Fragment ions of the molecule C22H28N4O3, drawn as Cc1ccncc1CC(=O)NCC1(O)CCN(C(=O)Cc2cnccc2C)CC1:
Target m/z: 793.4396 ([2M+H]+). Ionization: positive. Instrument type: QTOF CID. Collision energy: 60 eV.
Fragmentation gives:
m/z|int
106.068|3
246.162|13
246.184|3
397.224|100
CCS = 263.4
